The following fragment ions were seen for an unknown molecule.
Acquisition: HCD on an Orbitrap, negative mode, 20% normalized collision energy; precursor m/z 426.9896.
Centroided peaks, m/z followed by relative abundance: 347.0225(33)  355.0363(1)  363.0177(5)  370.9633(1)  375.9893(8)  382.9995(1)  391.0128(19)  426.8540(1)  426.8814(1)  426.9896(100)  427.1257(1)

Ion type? [M-H]-. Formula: C19H15Cl3O5. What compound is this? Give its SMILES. CC=C(C)c1c(Cl)c(O)c(C)c2c1Oc1c(Cl)c(O)c(Cl)c(C)c1C(=O)O2. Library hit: Ustin.
